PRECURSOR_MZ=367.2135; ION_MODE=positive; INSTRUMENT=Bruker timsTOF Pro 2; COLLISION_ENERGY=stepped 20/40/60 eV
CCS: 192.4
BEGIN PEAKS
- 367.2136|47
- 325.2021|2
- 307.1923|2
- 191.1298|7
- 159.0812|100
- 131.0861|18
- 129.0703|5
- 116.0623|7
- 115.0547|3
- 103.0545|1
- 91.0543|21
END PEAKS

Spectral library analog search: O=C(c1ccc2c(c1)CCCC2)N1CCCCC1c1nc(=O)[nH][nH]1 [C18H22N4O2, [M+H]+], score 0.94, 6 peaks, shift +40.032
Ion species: [M+H]+
Possible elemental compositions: C21H26N4O2 (+1.8 ppm), C13H30N6O4S (+3.5 ppm), C20H30O6 (+5.4 ppm), C16H32FN2O4P (-5.9 ppm), C17H32ClFN2O3 (-6.3 ppm); 42 CHNOPSFCl formulas within 10 ppm
Elemental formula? C21H26N4O2
Label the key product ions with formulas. 159.0812 C11H11O+; 131.0861 C10H11+; 91.0543 C7H7+
Suggested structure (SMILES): CC(=O)Nc1c[nH]nc1C1CCCN(C(=O)c2ccc3c(c2)CCCC3)C1
Compound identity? N-{3-[1-(5,6,7,8-tetrahydronaphthalene-2-carbonyl)piperidin-3-yl]-1H-pyrazol-4-yl}acetamide
